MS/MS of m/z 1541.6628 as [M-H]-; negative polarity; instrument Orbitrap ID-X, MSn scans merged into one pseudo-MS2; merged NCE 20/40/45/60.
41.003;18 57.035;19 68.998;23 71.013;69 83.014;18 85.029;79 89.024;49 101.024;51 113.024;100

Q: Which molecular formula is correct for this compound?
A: C70H110O37
Q: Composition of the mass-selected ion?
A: C70H109O37-
Q: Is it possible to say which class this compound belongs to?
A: Terpene glycosides
Q: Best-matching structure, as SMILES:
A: CC1OC(OC2C(C)OC(OC(=O)C34CCC(C)(C)CC3C3=CCC5C6(C)CCC(OC7OC(C(=O)O)C(O)C(OC8OCC(O)C(O)C8O)C7OC7OC(CO)C(O)C(O)C7O)C(C)(C=O)C6CCC5(C)C3(C)CC4O)C(OC3OC(CO)C(O)C(O)C3O)C2O)C(O)C(O)C1OC1OCC(O)C(O)C1O
